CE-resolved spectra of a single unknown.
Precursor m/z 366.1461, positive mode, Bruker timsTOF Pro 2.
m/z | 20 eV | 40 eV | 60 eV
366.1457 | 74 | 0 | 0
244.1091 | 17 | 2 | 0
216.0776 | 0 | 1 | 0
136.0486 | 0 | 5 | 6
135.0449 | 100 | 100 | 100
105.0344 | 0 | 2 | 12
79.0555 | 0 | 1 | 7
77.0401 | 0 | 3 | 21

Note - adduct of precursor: [M+H]+. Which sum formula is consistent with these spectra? C20H19N3O4. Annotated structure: CCOc1ccccc1-n1ccnc(NCc2ccc3c(c2)OCO3)c1=O.
